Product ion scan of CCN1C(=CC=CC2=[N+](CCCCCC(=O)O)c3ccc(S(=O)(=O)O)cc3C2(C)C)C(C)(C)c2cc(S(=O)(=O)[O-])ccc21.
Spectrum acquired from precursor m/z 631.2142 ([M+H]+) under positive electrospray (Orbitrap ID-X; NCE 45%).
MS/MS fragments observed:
{"peaks": [[601.1662,0.649,"C29H33N2O8S2+"],[292.0637,0.660,"C14H14NO4S+"],[252.0693,1.000,"C12H14NO3S+"],[195.1041,0.765],[69.0698,0.553,"C5H9+"]]}
